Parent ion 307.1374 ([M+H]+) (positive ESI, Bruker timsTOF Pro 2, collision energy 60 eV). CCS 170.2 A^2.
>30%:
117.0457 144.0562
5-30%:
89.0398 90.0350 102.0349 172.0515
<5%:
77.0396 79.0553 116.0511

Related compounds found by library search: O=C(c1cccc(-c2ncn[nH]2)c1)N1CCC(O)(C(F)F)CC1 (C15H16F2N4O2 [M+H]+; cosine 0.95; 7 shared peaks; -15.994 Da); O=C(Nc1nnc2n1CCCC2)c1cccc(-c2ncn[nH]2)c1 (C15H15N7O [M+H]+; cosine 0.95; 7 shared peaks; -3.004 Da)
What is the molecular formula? C15H16F2N4O
Structure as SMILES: CC1CN(C(=O)c2cccc(-c3ncn[nH]3)c2)CCC1(F)F
What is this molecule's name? 4,4-difluoro-3-methyl-1-[3-(1H-1,2,4-triazol-5-yl)benzoyl]piperidine
